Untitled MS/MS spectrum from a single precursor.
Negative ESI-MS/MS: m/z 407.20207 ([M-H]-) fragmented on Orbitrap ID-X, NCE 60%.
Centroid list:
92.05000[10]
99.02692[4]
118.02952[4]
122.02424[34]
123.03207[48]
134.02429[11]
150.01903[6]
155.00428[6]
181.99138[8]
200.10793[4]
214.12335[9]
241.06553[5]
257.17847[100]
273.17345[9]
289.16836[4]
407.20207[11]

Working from [M-H]-: M = 407.20207 + 1.0073 = 408.2093 Da.
46 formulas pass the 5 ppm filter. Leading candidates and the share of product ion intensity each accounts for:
C20H30FN4O2P +0.7 ppm, 89%
C21H32N2O4S +2.6 ppm, 98%
C14H27ClF2N10 +4.1 ppm, 89%
Peak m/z 155.00428 is consistent with C6H5NO2S-, a subformula of C21H32N2O4S but not of C14H27ClF2N10.
The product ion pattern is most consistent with C21H32N2O4S (mass error +2.6 ppm, RDBE 7).
Subformula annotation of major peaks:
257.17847 C17H23NO-, loss of C4H8NO3S
214.12335 C14H16NO-, loss of C7H15NO3S
181.99138 C7H4NO3S-, loss of C14H27NO
155.00428 C6H5NO2S-, loss of C15H26NO2
92.05000 C6H6N-, loss of C15H25NO4S
For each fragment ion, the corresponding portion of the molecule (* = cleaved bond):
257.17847 *c1ccc(NC(=O)C2CCC(CCCC)CC2)cc1
214.12335 *CC1CCC(C(=O)Nc2ccc(*)cc2)CC1
181.99138 *C(=O)Nc1ccc(S(*)(=O)=O)cc1
155.00428 *Nc1ccc(S(*)(=O)=O)cc1
In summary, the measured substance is CCCCC1CCC(C(=O)Nc2ccc(S(=O)(=O)N3CCOCC3)cc2)CC1, of composition C21H32N2O4S.
